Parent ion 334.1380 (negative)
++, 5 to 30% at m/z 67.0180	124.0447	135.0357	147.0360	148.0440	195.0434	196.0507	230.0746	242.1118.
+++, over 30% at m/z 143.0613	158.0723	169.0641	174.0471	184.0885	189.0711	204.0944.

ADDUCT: [M-H]-
NEUTRAL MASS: 335.1445
CANDIDATE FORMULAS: C20H21N3S (-1.0 ppm), C17H19F2N3O2 (+2.2 ppm), C16H21N3O5 (-8.5 ppm); 45 CHNOPSFCl formulas within 10 ppm
FORMULA: C17H19F2N3O2
NAME: N-[4-(3,5-dimethyl-1H-pyrazol-1-yl)-3-fluorophenyl]-4-fluorooxane-4-carboxamide
SMILES: c1(-n2nc(C)cc2C)ccc(NC(=O)C2(F)CCOCC2)cc1F
INSTRUMENT: Bruker timsTOF Pro 2
COLLISION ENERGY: 60 eV
CCS: 185.1
